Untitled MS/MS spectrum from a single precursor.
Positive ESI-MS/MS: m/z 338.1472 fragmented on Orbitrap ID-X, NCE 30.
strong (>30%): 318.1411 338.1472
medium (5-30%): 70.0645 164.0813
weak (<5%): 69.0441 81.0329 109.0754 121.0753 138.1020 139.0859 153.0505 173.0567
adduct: [M+H]+
neutral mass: 337.1402
precursor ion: C17H19F3N3O+
fragments: 318.1411 C17H18F2N3O+; 164.0813 C8H10N3O+; 70.0645 C4H8N+
neutral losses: FH (hydrogen fluoride) to 318.1411
formula: C17H18F3N3O
rdbe: 9
groups: amide; benzene ring; imidazole; trifluoromethyl
smiles: O=C(CCc1ccc(C(F)(F)F)cc1)N1CC(Cn2ccnc2)C1
name: 1-{3-[(1H-imidazol-1-yl)methyl]azetidin-1-yl}-3-[4-(trifluoromethyl)phenyl]propan-1-one
